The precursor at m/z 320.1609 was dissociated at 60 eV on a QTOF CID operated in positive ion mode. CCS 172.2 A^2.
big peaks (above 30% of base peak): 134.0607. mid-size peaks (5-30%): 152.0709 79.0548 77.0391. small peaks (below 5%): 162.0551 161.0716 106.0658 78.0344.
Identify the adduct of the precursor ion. [M+H]+
How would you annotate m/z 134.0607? C8H8NO+
What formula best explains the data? C16H21N3O4
DBE: 8
Assigned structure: C(NC(C)=O)C1CN(C(=O)c2cc3c(cn2)OCCC3)CCO1
